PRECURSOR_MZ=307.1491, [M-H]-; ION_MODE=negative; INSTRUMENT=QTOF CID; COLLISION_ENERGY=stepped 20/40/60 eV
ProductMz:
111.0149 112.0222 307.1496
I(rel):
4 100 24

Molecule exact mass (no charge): 308.1558. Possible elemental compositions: C16H24N2O2S (+1.7 ppm), C8H21ClN10O (-8.0 ppm), C13H28N2O2S2 (-9.2 ppm); 27 CHNOPSFCl formulas within 10 ppm. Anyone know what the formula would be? C16H24N2O2S. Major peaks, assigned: 112.0222 C5H6NS-; 111.0149 C5H5NS-. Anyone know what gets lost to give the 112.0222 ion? C11H17NO2. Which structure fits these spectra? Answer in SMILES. CCOC1CC(NC(=O)Nc2cscc2C)C12CCCC2.
